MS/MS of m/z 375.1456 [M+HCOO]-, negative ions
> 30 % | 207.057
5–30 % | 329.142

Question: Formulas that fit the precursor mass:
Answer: C10H24F2N6S2 (+0.6 ppm), C17H27FOS2 (-4.1 ppm), C10H27N4O4PS (-5.0 ppm), C17H19FN4O2 (-5.5 ppm), C13H27ClO7 (+8.7 ppm); 51 CHNOPSFCl formulas within 10 ppm
Question: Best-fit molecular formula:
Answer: C17H19FN4O2
Question: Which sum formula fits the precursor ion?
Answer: C18H20FN4O4-
Question: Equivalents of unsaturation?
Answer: 10
Question: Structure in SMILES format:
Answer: CN(Cc1cccnc1)C(=O)CNC(=O)NCc1ccc(F)cc1
Question: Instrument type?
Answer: Bruker timsTOF Pro 2
Question: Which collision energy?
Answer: stepped 20/40/60 eV
Question: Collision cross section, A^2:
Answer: 184.4
